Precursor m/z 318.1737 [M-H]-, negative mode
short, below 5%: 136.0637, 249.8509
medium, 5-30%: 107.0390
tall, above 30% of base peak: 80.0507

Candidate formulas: C16H22FN5O (+0.4 ppm), C13H23F2N5O2 (-3.1 ppm), C19H21N5 (+4.0 ppm); 18 CHNOPSFCl formulas within 10 ppm
Formula: C16H22FN5O
Can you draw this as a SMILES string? Cc1[nH]ccc1C(=O)NCC1CC(F)CN1Cc1cnn(C)c1
Instrument: Bruker timsTOF Pro 2
Energy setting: 40 eV
Collision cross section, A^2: 172.7
